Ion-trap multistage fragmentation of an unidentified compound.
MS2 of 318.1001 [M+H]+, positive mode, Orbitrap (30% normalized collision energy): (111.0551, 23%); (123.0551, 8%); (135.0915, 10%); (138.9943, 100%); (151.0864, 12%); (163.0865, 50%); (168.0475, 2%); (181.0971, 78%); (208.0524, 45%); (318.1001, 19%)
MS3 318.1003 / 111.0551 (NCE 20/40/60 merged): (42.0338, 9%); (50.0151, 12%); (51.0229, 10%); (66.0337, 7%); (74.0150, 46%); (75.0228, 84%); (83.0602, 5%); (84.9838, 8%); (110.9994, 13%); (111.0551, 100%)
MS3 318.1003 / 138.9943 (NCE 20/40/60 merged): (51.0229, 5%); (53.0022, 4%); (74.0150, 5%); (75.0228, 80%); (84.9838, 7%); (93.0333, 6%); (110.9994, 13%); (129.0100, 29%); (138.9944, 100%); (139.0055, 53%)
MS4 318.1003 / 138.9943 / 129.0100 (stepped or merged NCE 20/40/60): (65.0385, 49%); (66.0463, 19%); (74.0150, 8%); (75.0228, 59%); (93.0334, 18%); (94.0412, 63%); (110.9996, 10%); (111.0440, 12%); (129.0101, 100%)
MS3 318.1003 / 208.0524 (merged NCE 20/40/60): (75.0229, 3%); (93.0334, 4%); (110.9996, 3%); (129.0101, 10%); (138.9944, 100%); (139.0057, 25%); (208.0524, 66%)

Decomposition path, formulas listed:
C16H17ClN3O2+, minus C11H10ClNO gives C5H7N2O+
C16H17ClN3O2+, minus C9H13N3O gives C7H4ClO+
C16H17ClN3O2+, minus C5H6N2O gives C11H11ClNO+
Which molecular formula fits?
C16H16ClN3O2
SMILES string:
Cc1ccc(=O)n(CC2CN(C(=O)c3ccccc3Cl)C2)n1
